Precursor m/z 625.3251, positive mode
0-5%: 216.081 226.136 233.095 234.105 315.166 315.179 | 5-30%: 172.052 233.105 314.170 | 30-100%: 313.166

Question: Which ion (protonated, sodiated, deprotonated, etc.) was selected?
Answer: [2M+H]+
Question: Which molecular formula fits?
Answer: C17H20N4O2
Question: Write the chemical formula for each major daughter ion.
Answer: 313.166 C17H21N4O2+; 233.105 C11H13N4O2+; 172.052 C9H6N3O+
Question: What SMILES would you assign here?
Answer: O=C(c1cccc(-c2ncn[nH]2)c1)N1CCOC2(CCCC2)C1
Question: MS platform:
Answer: Bruker timsTOF Pro 2
Question: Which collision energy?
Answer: 40 eV
Question: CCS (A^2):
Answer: 248.6
